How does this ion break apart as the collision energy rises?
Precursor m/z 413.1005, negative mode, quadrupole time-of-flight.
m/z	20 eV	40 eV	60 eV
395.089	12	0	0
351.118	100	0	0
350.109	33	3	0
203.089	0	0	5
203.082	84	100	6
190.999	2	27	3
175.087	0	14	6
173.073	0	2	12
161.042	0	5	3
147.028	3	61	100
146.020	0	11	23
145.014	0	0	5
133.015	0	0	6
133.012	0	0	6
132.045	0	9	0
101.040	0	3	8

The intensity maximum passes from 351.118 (C20H19N2O2S-) at low energy to 147.028 (C9H7S-) at high energy.
Q: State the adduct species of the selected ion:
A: [M-H]-
Q: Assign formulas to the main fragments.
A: 395.089 C21H19N2O2S2-; 351.118 C20H19N2O2S-; 350.109 C20H18N2O2S-; 203.082 C11H11N2O2-; 190.999 C10H7S2-; 175.087 C10H11N2O-; 173.073 C10H9N2O-; 147.028 C9H7S-
Q: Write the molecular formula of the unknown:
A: C21H22N2O3S2
Q: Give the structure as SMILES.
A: CCNC(=O)c1cccc(CNC(=O)c2sc3ccccc3c2CS(C)=O)c1
